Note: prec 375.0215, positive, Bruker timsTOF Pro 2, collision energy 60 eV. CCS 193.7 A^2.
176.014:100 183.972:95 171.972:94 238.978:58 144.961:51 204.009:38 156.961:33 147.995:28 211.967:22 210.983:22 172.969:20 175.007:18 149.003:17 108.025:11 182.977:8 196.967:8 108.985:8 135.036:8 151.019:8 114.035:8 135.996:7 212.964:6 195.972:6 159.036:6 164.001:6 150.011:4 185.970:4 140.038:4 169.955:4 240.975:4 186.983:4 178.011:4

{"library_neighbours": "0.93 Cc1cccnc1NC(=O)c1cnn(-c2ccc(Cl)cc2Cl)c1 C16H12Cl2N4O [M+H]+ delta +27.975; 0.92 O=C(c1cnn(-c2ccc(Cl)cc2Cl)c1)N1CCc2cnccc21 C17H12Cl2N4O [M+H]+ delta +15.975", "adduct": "[M+H]+", "formula": "C17H9Cl2FN4O", "smiles": "c1nn(-c2ccc(Cl)cc2Cl)cc1C(=O)Nc1ccc(F)cc1C#N"}
